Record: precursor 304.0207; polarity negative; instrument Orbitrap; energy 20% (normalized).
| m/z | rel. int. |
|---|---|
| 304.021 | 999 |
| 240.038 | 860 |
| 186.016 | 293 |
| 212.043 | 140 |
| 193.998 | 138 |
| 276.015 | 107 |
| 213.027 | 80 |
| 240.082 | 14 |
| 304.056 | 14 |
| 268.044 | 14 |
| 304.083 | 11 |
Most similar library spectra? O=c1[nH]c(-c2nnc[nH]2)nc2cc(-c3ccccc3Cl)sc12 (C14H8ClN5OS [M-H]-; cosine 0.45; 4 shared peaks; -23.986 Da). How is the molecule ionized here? [M-H]-. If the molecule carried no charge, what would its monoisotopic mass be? 305.0291. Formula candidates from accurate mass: C14H12NO3PS (+1.4 ppm), C18H5F2NO2 (-2.8 ppm), C10H7ClF3N5O (-3.8 ppm); 30 CHNOPSFCl formulas within 5 ppm. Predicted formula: C10H7ClF3N5O. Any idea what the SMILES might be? O=C(Cn1cnnn1)Nc1cc(C(F)(F)F)ccc1Cl.
